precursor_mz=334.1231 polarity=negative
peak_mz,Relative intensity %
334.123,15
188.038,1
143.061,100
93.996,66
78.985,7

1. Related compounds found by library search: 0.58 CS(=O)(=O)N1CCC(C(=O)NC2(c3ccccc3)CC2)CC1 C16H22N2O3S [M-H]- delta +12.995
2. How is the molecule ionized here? [M-H]-
3. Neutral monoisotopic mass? 335.1304
4. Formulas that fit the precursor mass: C16H21N3O3S (0.0 ppm), C24H17NO (-1.9 ppm), C17H14FN7 (+2.7 ppm), C9H24ClFN5O3P (+4.3 ppm), C13H19F6NO2 (-4.8 ppm); 31 CHNOPSFCl formulas within 5 ppm
5. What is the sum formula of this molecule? C16H21N3O3S
6. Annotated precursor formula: C16H20N3O3S-
7. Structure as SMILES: CS(=O)(=O)NC1CC(Cn2ccnc2-c2ccccc2)CC1O
8. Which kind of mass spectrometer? Orbitrap ID-X
9. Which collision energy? NCE 30
